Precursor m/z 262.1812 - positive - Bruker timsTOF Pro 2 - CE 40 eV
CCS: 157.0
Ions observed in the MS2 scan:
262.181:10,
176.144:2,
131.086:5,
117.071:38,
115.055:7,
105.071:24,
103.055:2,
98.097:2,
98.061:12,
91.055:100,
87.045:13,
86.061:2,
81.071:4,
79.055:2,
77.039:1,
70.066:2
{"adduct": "[M+H]+", "formula": "C16H23NO2", "smiles": "CC1(c2ccccc2)CCCN(CCCC(=O)O)C1"}
